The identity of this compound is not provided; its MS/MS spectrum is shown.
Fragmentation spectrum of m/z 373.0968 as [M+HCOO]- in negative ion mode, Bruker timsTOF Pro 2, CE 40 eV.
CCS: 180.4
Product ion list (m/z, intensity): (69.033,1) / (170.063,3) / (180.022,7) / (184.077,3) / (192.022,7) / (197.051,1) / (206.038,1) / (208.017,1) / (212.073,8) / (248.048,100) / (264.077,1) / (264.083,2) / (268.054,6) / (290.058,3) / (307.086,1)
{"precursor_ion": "C16H19ClFN2O5-", "formula": "C15H18ClFN2O3", "groups": "amide; alcohol; benzene ring; piperidine; aryl fluoride; aryl chloride", "smiles": "Cc1ccc(C(=O)N2CCCC(O)(CC(N)=O)C2)c(F)c1Cl"}
